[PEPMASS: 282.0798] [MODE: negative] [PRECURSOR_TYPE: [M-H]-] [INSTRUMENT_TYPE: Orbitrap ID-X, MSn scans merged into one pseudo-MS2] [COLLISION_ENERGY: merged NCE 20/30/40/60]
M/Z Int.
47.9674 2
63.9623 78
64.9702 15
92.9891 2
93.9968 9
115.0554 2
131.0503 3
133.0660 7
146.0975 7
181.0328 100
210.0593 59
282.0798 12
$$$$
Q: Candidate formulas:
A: C11H19F2NOS2 (-1.9 ppm), C16H14ClN3 (-1.9 ppm), C14H18FNS2 (+2.1 ppm), C13H17NO4S (-2.7 ppm), C11H11F2N5O2 (-3.5 ppm); 11 CHNOPSFCl formulas within 5 ppm
Q: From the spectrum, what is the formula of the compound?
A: C13H17NO4S
Q: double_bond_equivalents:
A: 6
Q: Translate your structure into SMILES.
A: CC(C(=O)O)N(C)S(=O)(=O)c1ccc2c(c1)CCC2
